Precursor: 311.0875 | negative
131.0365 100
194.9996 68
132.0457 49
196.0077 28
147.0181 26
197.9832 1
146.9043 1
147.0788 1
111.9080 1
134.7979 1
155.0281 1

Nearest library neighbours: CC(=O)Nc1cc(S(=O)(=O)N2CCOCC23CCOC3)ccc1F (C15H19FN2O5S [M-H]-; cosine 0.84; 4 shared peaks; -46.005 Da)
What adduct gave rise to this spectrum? [M-H]-
Determine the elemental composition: C14H17FN2O3S
RDB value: 7
Structure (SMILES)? C#CC(C)(CC)NS(=O)(=O)c1ccc(F)c(NC(C)=O)c1
MS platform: Bruker timsTOF Pro 2
Collision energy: 40 eV
CCS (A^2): 175.9
